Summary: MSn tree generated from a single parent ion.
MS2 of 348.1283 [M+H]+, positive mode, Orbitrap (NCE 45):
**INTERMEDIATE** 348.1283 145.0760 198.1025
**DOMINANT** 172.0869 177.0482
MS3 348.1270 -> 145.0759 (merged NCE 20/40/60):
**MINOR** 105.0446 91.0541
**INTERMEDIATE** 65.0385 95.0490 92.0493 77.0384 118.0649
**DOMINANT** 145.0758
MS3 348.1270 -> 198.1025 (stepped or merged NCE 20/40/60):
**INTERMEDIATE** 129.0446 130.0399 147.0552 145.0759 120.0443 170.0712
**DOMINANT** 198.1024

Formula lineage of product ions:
C19H18N5S+ -(C7H6N2S)-> C12H12N3+
State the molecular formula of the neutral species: C19H17N5S
Which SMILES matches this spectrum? c1cccc2nc(N3CCN(c4nsc5ccccc45)CC3)cnc12
